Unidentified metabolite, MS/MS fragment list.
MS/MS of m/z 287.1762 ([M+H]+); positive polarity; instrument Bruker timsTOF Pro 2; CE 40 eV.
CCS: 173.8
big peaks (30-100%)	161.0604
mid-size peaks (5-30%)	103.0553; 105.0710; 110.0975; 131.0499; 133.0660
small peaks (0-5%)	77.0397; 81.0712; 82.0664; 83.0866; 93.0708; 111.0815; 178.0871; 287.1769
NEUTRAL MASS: 286.1681
PRECURSOR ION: C17H23N2O2+
DIAGNOSTIC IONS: 77.0397 = phenyl
FORMULA: C17H22N2O2
SMILES: O=C(NC12CCCC1NCC2)c1cccc2c1CCOC2
NAME: N-{octahydrocyclopenta[b]pyrrol-3a-yl}-3,4-dihydro-1H-2-benzopyran-5-carboxamide
